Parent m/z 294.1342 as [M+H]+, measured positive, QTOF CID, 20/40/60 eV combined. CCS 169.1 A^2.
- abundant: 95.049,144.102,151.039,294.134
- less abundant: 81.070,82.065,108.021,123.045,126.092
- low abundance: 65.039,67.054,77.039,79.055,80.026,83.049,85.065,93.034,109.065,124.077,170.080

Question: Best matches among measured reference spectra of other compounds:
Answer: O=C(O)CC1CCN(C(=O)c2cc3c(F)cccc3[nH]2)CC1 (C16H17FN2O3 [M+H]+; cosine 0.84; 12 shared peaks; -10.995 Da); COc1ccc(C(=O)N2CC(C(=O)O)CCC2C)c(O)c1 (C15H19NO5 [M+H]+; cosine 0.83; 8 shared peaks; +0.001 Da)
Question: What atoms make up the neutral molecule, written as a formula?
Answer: C15H19NO5
Question: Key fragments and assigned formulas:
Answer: 151.039 C8H7O3+; 144.102 C7H14NO2+; 126.092 C7H12NO+; 123.045 C7H7O2+; 108.021 C6H4O2+; 95.049 C6H7O+; 82.065 C5H8N+; 81.070 C6H9+
Question: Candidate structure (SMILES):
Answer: COc1ccc(O)c(C(=O)N2CCC(CC(=O)O)CC2)c1
